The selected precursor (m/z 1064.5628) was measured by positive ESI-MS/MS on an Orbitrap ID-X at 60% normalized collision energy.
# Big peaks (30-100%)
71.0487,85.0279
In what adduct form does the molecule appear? [M+NH4]+
Composition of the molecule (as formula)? C51H82O22
Write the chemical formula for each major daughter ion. 85.0279 C4H5O2+; 71.0487 C4H7O+
Into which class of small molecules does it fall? Steroids and steroid derivatives
Known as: Zingiberen newsaponin
What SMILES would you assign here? CC1CCC2(OC1)OC1CC3C4CC=C5CC(OC6OC(CO)C(OC7OC(CO)C(O)C(OC8OC(CO)C(O)C(O)C8O)C7O)C(O)C6OC6OC(C)C(O)C(O)C6O)CCC5(C)C4CCC3(C)C1C2C
Characteristic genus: Dioscorea
